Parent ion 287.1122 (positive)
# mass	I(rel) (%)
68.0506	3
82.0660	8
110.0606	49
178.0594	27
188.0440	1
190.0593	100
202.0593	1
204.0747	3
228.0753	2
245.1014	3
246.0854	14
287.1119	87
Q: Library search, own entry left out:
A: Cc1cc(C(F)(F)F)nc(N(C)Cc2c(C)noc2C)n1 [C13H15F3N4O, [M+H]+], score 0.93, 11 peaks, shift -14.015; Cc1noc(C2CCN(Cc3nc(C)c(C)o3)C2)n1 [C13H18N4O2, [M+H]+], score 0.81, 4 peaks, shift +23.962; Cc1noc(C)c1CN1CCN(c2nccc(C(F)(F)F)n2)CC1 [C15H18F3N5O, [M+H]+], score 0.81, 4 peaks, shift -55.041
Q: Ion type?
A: [M+H]+
Q: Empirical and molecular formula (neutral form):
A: C12H13F3N4O
Q: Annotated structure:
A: c1(C(F)(F)F)ccnc(N(C)Cc2c(C)noc2C)n1
Q: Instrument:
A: Bruker timsTOF Pro 2
Q: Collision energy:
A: 20 eV
Q: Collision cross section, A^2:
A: 154.8
